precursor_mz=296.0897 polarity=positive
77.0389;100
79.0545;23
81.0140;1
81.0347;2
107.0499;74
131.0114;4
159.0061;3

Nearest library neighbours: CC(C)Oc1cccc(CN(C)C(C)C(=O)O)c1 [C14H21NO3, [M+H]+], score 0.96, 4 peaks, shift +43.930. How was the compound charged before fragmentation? [M+H]+. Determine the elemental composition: C15H12F3NO2. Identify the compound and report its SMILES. CN(Cc1cccc(O)c1)C(=O)c1ccc(F)c(F)c1F. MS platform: Bruker timsTOF Pro 2. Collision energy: 60 eV. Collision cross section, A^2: 162.1.
